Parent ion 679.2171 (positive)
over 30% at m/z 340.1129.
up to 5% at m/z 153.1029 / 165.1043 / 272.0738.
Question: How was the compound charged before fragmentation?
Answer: [2M+H]+
Question: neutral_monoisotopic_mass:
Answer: 339.1053
Question: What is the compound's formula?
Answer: C15H18FN3O3S
Question: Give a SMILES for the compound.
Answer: O=S(=O)(NCC1CCCOC1c1cn[nH]c1)c1ccccc1F
Question: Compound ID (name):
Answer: 2-fluoro-N-{[(2R,3S)-2-(1H-pyrazol-4-yl)oxan-3-yl]methyl}benzene-1-sulfonamide
Question: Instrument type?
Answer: Bruker timsTOF Pro 2
Question: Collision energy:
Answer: 20 eV
Question: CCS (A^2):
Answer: 256.0
